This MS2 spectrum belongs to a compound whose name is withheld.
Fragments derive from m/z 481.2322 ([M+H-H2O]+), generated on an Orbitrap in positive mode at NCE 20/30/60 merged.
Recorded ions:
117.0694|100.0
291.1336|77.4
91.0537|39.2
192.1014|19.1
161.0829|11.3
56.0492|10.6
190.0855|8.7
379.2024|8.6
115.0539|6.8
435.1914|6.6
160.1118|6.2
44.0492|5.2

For [M+H-H2O]+ the neutral molecule weighs 481.2322 + 17.0033 = 498.2355.
We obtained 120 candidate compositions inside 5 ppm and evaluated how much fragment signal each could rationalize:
C21H35N6O6P -0.2 ppm, 100%
C22H35ClN6O5 -0.5 ppm, 100%
C27H34N2O7 -2.2 ppm, 100%
Tied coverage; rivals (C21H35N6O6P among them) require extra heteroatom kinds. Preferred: C27H34N2O7, -2.2 ppm, RDBE 12.
Can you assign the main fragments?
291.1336 C15H19N2O4+, loss of C12H14O2
192.1014 C11H14NO2+, loss of C16H19NO4
190.0855 C11H12NO2+, loss of C16H21NO4
161.0829 C10H11NO+, loss of C17H22NO5
117.0694 C9H9+, loss of C18H24N2O6
91.0537 C7H7+, loss of C20H26N2O6; benzyl/tropylium
56.0492 C3H6N+, loss of C24H27NO6
Substructures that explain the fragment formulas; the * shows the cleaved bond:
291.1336 *NC(C)C(=O)N1Cc2cc(OC)c(OC)cc2CC1C(*)=O
161.0829 *NC(CCc1ccccc1)C(*)=O
117.0694 *C(*)CCc1ccccc1
91.0537 *Cc1ccccc1
Class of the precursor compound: Amino acids, peptides, and analogues
Hit: Moexipril, C27H34N2O7, CCOC(=O)C(CCc1ccccc1)NC(C)C(=O)N1Cc2cc(OC)c(OC)cc2CC1C(=O)O
